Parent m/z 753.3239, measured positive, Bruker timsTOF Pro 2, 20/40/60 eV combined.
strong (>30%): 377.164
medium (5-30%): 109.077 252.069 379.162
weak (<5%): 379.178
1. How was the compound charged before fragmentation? [2M+H]+
2. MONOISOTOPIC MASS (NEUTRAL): 376.1569
3. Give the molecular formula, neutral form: C18H24N4O3S
4. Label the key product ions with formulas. 377.164 C18H25N4O3S+, 109.077 C6H9N2+
5. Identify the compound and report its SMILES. Cn1nccc1CCNC(=O)c1cccc(S(=O)(=O)N2CCCCC2)c1
